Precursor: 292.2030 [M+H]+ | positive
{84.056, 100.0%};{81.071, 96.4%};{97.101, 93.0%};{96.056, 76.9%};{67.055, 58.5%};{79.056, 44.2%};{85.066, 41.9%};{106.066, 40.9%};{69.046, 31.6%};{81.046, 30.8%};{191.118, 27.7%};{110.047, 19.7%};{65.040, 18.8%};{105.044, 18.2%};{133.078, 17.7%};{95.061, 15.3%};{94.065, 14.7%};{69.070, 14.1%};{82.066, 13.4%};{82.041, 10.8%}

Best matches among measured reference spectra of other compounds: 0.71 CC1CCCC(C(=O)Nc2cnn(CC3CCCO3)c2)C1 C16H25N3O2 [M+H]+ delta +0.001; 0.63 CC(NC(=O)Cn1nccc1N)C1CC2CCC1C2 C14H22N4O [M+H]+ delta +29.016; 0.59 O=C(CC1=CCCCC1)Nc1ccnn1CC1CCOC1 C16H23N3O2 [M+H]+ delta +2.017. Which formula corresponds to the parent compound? C16H25N3O2. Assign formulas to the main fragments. 97.101 C7H13+, 84.056 C3H6N3+, 81.071 C6H9+. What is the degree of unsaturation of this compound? 6. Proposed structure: C1CCOC1Cn1cc(NC(=O)CC2CCC(C)C2)cn1. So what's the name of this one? 2-(3-methylcyclopentyl)-N-{1-[(oxolan-2-yl)methyl]-1H-pyrazol-4-yl}acetamide. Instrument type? Bruker timsTOF Pro 2. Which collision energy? 60 eV. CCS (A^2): 181.6.
